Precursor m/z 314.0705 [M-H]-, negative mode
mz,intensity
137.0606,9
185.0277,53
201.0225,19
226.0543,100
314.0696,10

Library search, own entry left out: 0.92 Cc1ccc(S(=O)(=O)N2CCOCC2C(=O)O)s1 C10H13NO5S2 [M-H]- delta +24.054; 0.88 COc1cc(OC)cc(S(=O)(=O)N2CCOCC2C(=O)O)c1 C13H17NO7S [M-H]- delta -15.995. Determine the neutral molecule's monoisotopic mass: 315.0777. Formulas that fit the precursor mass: C8H16Cl2FN7O (+0.1 ppm), C13H17NO6S (+0.4 ppm), C11H19F2NO3S2 (+1.1 ppm), C9H13N7O4S (+8.9 ppm), C19H10FN3O (-9.6 ppm); 56 CHNOPSFCl formulas within 10 ppm. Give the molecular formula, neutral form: C13H17NO6S. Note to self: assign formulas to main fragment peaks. 226.0543 C10H12NO3S-; 185.0277 C8H9O3S-. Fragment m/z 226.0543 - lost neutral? C3H4O3. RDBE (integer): 6. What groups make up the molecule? carboxylic acid, sulfonamide, benzene ring, morpholine. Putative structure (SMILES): CCOc1ccc(S(=O)(=O)N2CCOCC2C(=O)O)cc1. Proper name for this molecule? 4-(4-ethoxybenzenesulfonyl)morpholine-3-carboxylic acid. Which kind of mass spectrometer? Bruker timsTOF Pro 2. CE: 20 eV. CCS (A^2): 174.7.
